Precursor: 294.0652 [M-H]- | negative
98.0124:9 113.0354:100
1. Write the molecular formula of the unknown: C13H14ClN3O3
2. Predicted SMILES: CN1CC(=O)N(CCC(=O)Nc2cccc(Cl)c2)C1=O
3. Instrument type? Bruker timsTOF Pro 2
4. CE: 60 eV
5. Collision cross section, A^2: 162.6
